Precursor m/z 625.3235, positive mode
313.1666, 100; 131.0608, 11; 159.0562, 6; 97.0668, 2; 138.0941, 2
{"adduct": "[2M+H]+", "formula": "C17H20N4O2", "fragments": "313.1666 C17H21N4O2+; 159.0562 C9H7N2O+; 131.0608 C8H7N2+", "smiles": "Cc1noc(C)c1C(C)CNC(=O)Cc1c[nH]c2ncccc12", "name": "N-[2-(3,5-dimethyl-1,2-oxazol-4-yl)propyl]-2-{1H-pyrrolo[2,3-b]pyridin-3-yl}acetamide", "instrument": "Bruker timsTOF Pro 2", "collision_energy": "stepped 20/40/60 eV", "ccs": "235.4"}
